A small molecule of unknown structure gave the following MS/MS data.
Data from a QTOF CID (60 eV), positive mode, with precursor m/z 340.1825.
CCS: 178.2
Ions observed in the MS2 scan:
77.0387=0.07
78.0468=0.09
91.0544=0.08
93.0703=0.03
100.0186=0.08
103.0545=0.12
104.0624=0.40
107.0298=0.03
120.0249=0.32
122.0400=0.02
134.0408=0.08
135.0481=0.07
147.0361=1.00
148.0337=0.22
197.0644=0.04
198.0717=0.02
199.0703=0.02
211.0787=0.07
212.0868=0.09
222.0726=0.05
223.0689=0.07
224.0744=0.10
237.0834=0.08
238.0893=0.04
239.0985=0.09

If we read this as [M+H]+, the neutral should be 340.1825 - 1.0073 = 339.1752 Da.
Mass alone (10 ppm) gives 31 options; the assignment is C20H22FN3O, error +1.6 ppm, RDBE 11.
Subformula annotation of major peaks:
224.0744 C14H9FN2+, loss of C6H14NO
212.0868 C14H11FN+, loss of C6H12N2O
147.0361 C8H4FN2+, loss of C12H19NO
120.0249 C7H3FN+, loss of C13H20N2O
103.0545 C8H7+, loss of C12H16FN3O
For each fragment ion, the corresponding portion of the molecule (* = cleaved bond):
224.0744 *c1ccc(CNc2ccc(F)cc2C#N)cc1
212.0868 *Cc1ccc(CNc2ccc(F)cc2*)cc1
147.0361 *CNc1ccc(F)cc1C#N
120.0249 *c1ccc(F)cc1C#N
Hence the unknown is N#Cc1cc(F)ccc1NCc1ccc(CN2CCC(O)CC2)cc1, corresponding to C20H22FN3O.
